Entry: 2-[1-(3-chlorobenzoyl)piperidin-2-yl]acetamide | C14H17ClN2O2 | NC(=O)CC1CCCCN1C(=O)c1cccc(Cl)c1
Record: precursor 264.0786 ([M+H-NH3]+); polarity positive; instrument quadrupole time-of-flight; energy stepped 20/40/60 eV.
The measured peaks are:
> 138.995 999 (C7H4ClO+)
> 111.000 717 (C6H4Cl+)
> 222.069 573 (C12H13ClNO+)
> 75.023 117 (C6H3+)
> 264.079 37 (C14H15ClNO2+)
> 74.015 36 (C6H2+)
